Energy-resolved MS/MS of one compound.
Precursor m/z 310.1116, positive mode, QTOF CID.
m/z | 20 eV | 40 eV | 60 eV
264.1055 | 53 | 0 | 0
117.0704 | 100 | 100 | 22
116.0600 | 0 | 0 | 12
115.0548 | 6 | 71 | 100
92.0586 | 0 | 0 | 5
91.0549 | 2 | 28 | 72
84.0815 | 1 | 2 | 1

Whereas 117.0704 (C9H9+) is the most intense fragment under gentle conditions, 115.0548 (C9H7+) prevails under harsh ones.
- How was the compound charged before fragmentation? [M+H]+
- Fragment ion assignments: 264.1055 C14H18NO2S+; 117.0704 C9H9+; 115.0548 C9H7+; 91.0549 C7H7+
- Which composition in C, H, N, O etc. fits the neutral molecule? C15H19NO4S
- Write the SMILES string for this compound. CC1CCC(C(=O)O)N1S(=O)(=O)C1CC1c1ccccc1
